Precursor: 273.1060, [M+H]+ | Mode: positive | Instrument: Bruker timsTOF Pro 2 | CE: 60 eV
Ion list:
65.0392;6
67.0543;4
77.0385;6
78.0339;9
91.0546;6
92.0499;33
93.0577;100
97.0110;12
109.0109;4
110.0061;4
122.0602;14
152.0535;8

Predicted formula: C15H16N2OS. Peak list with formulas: 122.0602 C7H8NO+, 97.0110 C5H5S+, 93.0577 C6H7N+, 92.0499 C6H6N+, 78.0339 C5H4N+. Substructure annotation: amide, pyridine, pyrrolidine, thiophene. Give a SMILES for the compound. c1(C)ccc(C(=O)N2CCCC2c2ccsc2)cn1.
